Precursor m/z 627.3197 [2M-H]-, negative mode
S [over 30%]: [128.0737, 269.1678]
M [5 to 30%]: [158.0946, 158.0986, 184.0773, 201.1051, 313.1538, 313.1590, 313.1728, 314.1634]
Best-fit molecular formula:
C18H22N2O3
Fragmentation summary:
269.1678 C17H21N2O-; 201.1051 C12H13N2O-; 184.0773 C12H10NO-; 158.0986 C11H12N-; 128.0737 C6H10NO2-
Compound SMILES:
Cn1cc(CCC(=O)N2CCCC(C(=O)O)C2)c2ccccc21
What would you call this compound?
1-[3-(1-methyl-1H-indol-3-yl)propanoyl]piperidine-3-carboxylic acid
Instrument:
Bruker timsTOF Pro 2
Collision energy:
60 eV
Collision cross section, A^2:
244.5
